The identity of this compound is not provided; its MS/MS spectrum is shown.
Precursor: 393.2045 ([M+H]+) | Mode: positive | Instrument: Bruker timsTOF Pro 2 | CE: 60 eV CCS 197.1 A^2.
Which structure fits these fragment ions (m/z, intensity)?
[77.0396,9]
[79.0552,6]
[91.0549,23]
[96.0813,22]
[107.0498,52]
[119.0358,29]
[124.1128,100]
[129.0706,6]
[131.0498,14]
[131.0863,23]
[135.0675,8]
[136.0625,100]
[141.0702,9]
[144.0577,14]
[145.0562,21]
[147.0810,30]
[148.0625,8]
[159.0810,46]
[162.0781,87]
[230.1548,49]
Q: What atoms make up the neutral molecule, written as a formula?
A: C21H24N6O2
Q: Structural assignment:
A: C1CC2(CCN(C(=O)C(C)n3cnc4c(N)ncnc43)CC2)Oc2ccccc21
